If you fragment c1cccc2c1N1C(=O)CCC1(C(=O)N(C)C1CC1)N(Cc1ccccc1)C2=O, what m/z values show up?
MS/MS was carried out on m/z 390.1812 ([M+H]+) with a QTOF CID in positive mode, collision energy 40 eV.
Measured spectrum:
91.055 (I=100) C7H7+,
98.061 (I=8) C5H8NO+,
122.061 (I=6) C7H8NO+,
184.040 (I=7) C11H6NO2+,
186.056 (I=2) C11H8NO2+,
212.035 (I=2) C12H6NO3+,
291.113 (I=14) C18H15N2O2+
Collision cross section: 186.3
